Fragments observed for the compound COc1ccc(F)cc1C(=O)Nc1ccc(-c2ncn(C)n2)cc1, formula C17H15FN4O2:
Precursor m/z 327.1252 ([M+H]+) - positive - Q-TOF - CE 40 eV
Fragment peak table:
m/z	相対強度
95.030	8
97.045	5
110.017	4
138.012	4
139.019	5
147.079	3
153.035	100
174.090	82
176.082	2
201.077	32
311.095	4
Ion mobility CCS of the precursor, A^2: 184.5
